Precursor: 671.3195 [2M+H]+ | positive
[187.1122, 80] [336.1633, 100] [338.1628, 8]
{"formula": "C18H25NO3S", "fragments": "336.1633 C18H26NO3S+, 187.1122 C13H15O+", "smiles": "CS(=O)(=O)C1CCN(C(=O)c2ccc(C3CCCCC3)cc2)C1", "instrument": "Bruker timsTOF Pro 2", "collision_energy": "40 eV", "ccs": "262.7"}
